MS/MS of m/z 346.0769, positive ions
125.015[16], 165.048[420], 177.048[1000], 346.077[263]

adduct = [M+H]+
candidate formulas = C17H16ClN3OS (-1.8 ppm), C18H17ClNO2P (+3.1 ppm), C10H7F4N9O (-3.9 ppm), C14H16FNO6S (+4.0 ppm), C7H16F4N3O6P (-4.8 ppm); 45 CHNOPSFCl formulas within 5 ppm
formula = C17H16ClN3OS
precursor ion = C17H17ClN3OS+
smiles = Cn1nc(-c2cccs2)cc1CNC(=O)Cc1ccccc1Cl
instrument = Orbitrap ID-X
collision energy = 30% (normalized)
